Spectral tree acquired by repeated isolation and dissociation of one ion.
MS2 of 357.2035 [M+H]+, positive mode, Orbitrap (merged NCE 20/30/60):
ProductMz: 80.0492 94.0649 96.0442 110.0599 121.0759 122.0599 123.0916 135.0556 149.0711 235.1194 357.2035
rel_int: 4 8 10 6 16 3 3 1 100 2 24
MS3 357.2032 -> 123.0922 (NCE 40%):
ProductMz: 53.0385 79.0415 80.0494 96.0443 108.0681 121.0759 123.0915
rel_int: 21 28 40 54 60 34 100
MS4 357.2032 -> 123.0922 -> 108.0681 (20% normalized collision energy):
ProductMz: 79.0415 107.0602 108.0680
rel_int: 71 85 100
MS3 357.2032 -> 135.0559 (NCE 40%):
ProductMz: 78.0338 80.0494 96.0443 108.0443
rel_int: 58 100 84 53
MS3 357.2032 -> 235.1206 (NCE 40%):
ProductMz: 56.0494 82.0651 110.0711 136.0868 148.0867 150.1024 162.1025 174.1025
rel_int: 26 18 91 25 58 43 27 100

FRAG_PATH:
C18H25N6O2+ -(C11H14N4O2)-> C7H11N2+ -(CH3)-> C6H8N2+
C18H25N6O2+ -(C11H18N4O)-> C7H7N2O+
C18H25N6O2+ -(C7H10N2)-> C11H15N4O2+
Predicted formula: C18H24N6O2
SMILES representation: C1CC1c1n[nH]c(C2CCC(CNC(=O)c3cccnc3N(C)C)O2)n1
